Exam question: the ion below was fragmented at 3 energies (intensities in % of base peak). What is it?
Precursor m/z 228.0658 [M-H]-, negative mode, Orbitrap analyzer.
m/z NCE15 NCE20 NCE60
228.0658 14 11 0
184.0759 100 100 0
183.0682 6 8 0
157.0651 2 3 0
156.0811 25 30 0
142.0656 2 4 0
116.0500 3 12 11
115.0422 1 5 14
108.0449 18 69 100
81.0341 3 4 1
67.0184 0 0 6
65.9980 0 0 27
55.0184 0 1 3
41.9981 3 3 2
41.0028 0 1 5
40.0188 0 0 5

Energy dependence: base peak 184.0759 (C12H10NO-) at low CE -> 108.0449 (C6H6NO-) at high CE.
What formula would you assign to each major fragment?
184.0759 C12H10NO-, 156.0811 C11H10N-, 116.0500 C8H6N-, 115.0422 C8H5N-, 108.0449 C6H6NO-, 65.9980 C3NO-
Formula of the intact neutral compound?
C13H11NO3
Structure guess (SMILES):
O=C(O)c1c(-c2ccccc2)noc1C1CC1
